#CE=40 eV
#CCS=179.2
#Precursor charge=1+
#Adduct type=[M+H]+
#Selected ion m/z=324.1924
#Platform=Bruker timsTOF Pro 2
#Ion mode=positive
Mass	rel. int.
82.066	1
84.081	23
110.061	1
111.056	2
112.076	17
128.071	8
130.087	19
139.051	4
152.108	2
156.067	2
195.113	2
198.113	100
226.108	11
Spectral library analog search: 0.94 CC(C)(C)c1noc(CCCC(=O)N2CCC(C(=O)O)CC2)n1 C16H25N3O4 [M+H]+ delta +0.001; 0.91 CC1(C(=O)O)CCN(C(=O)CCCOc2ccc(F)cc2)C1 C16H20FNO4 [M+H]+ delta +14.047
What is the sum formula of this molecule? C16H25N3O4
Determine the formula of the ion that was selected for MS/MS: C16H26N3O4+
Main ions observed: 198.113 C10H16NO3+, 130.087 C6H12NO2+, 128.071 C6H10NO2+, 112.076 C6H10NO+, 84.081 C5H10N+
Please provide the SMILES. CC1(C(=O)O)CCN(C(=O)CCCc2nc(C(C)(C)C)no2)C1
